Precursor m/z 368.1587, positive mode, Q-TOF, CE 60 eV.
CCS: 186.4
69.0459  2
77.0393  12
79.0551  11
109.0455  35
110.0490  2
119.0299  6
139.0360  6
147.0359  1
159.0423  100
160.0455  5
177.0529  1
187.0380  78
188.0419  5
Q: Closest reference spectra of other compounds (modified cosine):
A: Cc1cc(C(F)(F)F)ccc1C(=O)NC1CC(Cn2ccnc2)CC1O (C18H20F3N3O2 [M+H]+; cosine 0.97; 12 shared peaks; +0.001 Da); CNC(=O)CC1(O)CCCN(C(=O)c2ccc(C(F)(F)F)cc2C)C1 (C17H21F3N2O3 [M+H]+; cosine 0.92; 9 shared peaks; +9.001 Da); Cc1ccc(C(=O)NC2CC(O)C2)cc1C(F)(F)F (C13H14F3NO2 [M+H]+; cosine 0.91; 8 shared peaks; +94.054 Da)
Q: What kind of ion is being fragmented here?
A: [M+H]+
Q: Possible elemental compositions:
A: C13H26FN5O2S2 (+0.6 ppm), C18H20F3N3O2 (+1.8 ppm), C17H22FN3O5 (-8.0 ppm), C17H28Cl2FNO2 (+9.0 ppm), C16H22FN5O2S (+9.8 ppm); 79 CHNOPSFCl formulas within 10 ppm
Q: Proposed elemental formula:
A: C18H20F3N3O2
Q: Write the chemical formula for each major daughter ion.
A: 187.0380 C9H6F3O+, 159.0423 C8H6F3+
Q: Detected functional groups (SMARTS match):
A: amide; alcohol; benzene ring; pyrazole; trifluoromethyl
Q: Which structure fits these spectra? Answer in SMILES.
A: Cc1ccc(C(=O)NC2CC(Cn3cccn3)CC2O)cc1C(F)(F)F
Q: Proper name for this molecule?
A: rac-N-[(1R,2R)-2-hydroxy-4-[(1H-pyrazol-1-yl)methyl]cyclopentyl]-4-methyl-3-(trifluoromethyl)benzamide
